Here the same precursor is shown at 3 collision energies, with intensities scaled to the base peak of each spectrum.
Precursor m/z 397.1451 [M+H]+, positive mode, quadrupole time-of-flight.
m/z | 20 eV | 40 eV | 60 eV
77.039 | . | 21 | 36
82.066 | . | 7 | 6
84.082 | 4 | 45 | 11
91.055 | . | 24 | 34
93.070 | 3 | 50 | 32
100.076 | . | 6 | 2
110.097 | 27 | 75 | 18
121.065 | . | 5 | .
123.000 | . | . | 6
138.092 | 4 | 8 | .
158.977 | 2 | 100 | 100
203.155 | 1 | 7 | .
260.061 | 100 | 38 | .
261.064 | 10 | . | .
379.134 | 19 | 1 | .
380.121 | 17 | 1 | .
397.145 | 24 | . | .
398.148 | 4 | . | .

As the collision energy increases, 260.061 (C12H16Cl2NO+) gives way to 158.977 (C7H5Cl2+) as the dominant ion.
fragments: 380.121 C20H24Cl2NO2+; 379.134 C20H25Cl2N2O+; 260.061 C12H16Cl2NO+; 158.977 C7H5Cl2+; 110.097 C7H12N+; 93.070 C7H9+; 91.055 C7H7+; 84.082 C5H10N+
formula: C20H26Cl2N2O2
smiles: O(Cc1ccc(Cl)c(Cl)c1)C1CCN(C(=O)C2(N)CC3(CCC3)C2)CC1
name: 2-{4-[(3,4-dichlorophenyl)methoxy]piperidine-1-carbonyl}spiro[3.3]heptan-2-amine
